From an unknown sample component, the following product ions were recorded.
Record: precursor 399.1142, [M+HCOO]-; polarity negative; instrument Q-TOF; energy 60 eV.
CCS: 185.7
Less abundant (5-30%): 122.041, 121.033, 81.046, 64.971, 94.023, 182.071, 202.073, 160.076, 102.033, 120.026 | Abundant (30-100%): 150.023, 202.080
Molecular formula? C15H19FN4O3S. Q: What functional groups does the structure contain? aniline nitrogen; sulfonamide; benzene ring; morpholine; pyrazole; aryl fluoride. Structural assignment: Cn1nccc1CNc1ccc(F)c(S(=O)(=O)N2CCOCC2)c1.
